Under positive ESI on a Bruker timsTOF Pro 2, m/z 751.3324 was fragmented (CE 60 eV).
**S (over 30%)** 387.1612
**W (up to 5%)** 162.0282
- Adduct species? [2M+Na]+
- Exact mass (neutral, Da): 364.1711
- Which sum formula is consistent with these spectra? C18H22F2N4O2
- Unsaturation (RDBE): 9
